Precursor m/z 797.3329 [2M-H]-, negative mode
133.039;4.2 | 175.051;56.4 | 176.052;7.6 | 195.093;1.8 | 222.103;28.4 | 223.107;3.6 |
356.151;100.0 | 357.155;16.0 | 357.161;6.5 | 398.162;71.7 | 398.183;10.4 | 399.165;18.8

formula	C23H21N5O2
fragments	398.162 C23H20N5O2-; 356.151 C21H18N5O-; 222.103 C14H12N3-; 175.051 C9H7N2O2-; 133.039 C7H5N2O-
smiles	CCn1ncc2c(C(=O)Nc3cccc(NC(C)=O)c3)cc(-c3ccccc3)nc21
instrument	Bruker timsTOF Pro 2
collision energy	60 eV
ccs	283.9
